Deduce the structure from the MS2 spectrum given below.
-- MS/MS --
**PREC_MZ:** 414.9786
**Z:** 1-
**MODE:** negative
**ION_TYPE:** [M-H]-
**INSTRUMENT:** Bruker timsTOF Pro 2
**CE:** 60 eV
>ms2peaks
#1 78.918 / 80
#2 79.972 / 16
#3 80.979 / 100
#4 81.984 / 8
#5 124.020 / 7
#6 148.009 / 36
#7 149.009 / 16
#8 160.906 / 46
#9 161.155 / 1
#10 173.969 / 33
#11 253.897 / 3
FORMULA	C15H17BrN2O3S2
GROUPS	amide; sulfonamide; benzene ring; thiophene; aryl bromide
SMILES	CCc1ccccc1NC(=O)CN(C)S(=O)(=O)c1ccc(Br)s1
